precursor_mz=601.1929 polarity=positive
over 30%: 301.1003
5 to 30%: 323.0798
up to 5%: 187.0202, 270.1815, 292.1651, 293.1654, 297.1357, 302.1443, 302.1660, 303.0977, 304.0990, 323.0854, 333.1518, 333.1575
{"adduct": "[2M+H]+", "formula": "C16H16N2O2S", "fragments": "301.1003 C16H17N2O2S+", "instrument": "Bruker timsTOF Pro 2", "collision_energy": "20 eV", "ccs": "233.8"}
